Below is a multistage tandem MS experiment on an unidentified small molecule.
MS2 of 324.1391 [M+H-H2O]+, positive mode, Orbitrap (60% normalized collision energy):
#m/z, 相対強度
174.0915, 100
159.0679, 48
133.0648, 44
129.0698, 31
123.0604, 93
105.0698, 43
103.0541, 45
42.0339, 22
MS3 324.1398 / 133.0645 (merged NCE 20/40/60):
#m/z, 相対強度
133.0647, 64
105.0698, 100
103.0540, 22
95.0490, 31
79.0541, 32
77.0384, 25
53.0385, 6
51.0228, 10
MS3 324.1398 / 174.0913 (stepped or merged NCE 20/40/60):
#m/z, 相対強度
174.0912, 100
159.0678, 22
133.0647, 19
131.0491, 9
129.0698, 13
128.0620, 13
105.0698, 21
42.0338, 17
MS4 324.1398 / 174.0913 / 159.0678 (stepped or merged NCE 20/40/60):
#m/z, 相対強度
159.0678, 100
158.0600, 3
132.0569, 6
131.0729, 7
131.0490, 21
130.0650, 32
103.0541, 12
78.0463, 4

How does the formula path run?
C20H19FNO2+, minus C11H10FNO gives C9H9O+
C20H19FNO2+, minus C9H7FO gives C11H12NO+, minus CH3 gives C10H9NO+
formula: C20H20FNO3
smiles: CC(O)(CNC(=O)CCc1ccccc1F)c1cc2ccccc2o1
